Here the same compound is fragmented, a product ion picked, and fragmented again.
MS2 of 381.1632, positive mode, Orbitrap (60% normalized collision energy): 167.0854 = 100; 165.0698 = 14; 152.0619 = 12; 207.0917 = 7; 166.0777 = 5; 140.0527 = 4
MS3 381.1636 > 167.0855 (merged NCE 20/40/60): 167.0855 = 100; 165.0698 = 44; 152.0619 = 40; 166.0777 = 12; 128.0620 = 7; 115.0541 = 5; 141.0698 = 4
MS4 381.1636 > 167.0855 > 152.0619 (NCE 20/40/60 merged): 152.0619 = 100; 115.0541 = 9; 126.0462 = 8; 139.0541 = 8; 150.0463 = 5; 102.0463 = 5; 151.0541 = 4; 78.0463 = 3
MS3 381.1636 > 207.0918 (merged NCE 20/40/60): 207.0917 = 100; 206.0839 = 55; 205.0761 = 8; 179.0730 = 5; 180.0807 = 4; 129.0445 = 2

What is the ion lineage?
C22H25N2O2S+ -(C9H14N2O2S)-> C13H11+ -(CH3)-> C12H8+
C22H25N2O2S+ -(C8H14O2S)-> C14H11N2+
adduct: [M+H]+
formula: C22H24N2O2S
smiles: c1ccccc1C(NC(=O)NCC(OC)c1ccc(C)s1)c1ccccc1
